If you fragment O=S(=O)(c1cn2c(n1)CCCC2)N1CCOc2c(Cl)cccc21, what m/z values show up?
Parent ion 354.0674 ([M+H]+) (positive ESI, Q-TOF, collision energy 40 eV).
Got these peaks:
| mass/charge | Abund % |
| :-: | :-: |
| 82.0655 | 4 |
| 123.0917 | 4 |
| 134.0602 | 5 |
| 137.0714 | 4 |
| 154.0057 | 18 |
| 168.0214 | 6 |
| 169.0292 | 100 |
| 185.0383 | 5 |
